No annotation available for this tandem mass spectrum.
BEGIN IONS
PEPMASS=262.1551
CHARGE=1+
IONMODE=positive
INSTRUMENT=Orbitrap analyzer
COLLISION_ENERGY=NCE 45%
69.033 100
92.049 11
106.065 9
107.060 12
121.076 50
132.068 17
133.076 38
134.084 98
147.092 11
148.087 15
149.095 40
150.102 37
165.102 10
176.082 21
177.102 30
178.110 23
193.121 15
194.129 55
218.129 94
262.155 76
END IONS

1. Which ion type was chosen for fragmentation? [M+H]+
2. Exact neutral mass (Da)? 261.1477
3. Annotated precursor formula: C14H20N3O2+
4. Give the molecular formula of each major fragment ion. 218.129 C12H16N3O+; 194.129 C10H16N3O+; 134.084 C8H10N2+; 121.076 C7H9N2+; 69.033 C4H5O+
5. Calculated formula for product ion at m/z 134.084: C8H10N2+
6. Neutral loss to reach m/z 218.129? C2H4O
7. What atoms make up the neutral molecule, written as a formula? C14H19N3O2
8. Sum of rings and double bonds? 7
9. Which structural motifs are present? amide; pyridine; morpholine
10. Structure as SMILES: O=C(NCc1ccnc(N2CCOCC2)c1)C1CC1
